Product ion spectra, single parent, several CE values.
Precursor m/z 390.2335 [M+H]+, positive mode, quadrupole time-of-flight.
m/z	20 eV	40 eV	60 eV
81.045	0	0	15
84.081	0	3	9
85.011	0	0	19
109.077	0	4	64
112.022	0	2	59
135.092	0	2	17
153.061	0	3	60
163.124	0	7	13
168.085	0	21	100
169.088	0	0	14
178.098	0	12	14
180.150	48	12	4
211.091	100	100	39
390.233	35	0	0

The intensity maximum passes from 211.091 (C10H15N2OS+) at low energy to 168.085 (C9H14NS+) at high energy.
fragments	211.091 C10H15N2OS+; 180.150 C10H18N3+; 178.098 C9H12N3O+; 168.085 C9H14NS+; 163.124 C10H15N2+; 153.061 C8H11NS+; 135.092 C8H11N2+; 112.022 C5H6NS+
formula	C20H31N5OS
smiles	CCn1cc(C2CCN(C(=O)NCCc3csc(C(C)(C)C)n3)CC2)cn1
